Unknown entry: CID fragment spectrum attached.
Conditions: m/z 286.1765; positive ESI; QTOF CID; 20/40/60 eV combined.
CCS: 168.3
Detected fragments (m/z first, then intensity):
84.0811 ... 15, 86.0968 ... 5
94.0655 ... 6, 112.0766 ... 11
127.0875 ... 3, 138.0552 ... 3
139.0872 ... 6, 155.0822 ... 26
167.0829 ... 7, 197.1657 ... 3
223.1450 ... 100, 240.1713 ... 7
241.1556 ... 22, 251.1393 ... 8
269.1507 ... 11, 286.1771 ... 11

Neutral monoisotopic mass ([M+H]+): 286.1765 - 1.0073 = 285.1692 Da
Formula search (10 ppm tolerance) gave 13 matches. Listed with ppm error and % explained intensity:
C13H23N3O4 +1.3 ppm, 94%
C11H25F2N3OS +2.0 ppm, 26%
C8H24ClN7O2 +4.3 ppm, 65%
Evidence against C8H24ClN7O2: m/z 197.1657 is matched only by C11H21N2O+ from C13H23N3O4.
Best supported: C13H23N3O4, mass error +1.3 ppm, RDBE 4.
Observed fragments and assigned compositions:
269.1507 C13H21N2O4+, loss of ammonia (H3N)
241.1556 C12H21N2O3+, loss of formamide (or NH3 + CO) (CH3NO)
223.1450 C12H19N2O2+, loss of CH5NO2
155.0822 C7H11N2O2+, loss of C6H13NO2
84.0811 C5H10N+, loss of C8H14N2O4; tetrahydropyridinium (piperidine type)
Q: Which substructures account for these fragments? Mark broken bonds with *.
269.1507 *C(=O)N1CCCC(C(=O)NC(CC(C)C)C(=O)O)C1
241.1556 *N1CCCC(C(=O)NC(CC(C)C)C(=O)O)C1
155.0822 *C(=O)C1CCCN(C(N)=O)C1
Solution: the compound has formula C13H23N3O4 and SMILES CC(C)CC(NC(=O)C1CCCN(C(N)=O)C1)C(=O)O.
